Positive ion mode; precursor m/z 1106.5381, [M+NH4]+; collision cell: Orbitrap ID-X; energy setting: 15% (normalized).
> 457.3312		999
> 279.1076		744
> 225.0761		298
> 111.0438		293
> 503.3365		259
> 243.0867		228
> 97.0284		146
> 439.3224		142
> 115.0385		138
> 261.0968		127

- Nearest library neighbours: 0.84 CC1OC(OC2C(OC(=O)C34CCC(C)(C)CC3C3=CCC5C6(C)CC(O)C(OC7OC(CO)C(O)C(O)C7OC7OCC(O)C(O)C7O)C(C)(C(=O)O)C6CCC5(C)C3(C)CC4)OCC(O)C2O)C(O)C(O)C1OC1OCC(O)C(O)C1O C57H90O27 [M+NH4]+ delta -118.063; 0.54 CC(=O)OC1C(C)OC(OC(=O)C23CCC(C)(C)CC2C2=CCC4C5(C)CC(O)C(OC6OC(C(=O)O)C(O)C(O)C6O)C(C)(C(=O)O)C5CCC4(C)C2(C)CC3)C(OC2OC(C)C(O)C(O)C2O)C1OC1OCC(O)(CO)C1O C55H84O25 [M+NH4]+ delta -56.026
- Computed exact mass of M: 1088.5040
- Which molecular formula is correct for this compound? C52H80O24
- Give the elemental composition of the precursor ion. C52H84NO24+
- Fragment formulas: 279.1076 C11H19O8+; 261.0968 C11H17O7+; 243.0867 C11H15O6+; 115.0385 C5H7O3+; 97.0284 C5H5O2+
- What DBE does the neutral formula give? 13
- What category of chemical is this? Lipids and lipid-like molecules > Prenol lipids > Terpene glycosides
- Origin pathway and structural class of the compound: Terpenoids > Triterpenoids
- What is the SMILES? CC1OC(OC2C(OC(=O)C34CCC(C)(C)CC3C3=CCC5C6(C)CC(O)C(OC7OC(C(=O)O)C(O)C(O)C7O)C(C)(C(=O)O)C6CCC5(C)C3(C)CC4)OCC(O)C2O)C(O)C(O)C1OC1OCC(O)C(O)C1O
- Assigned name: 3-GluA-28-Xyl(1-4)Rha(1-2)Ara Medicagenic acid (NMR)
- Dominant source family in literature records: Fabaceae
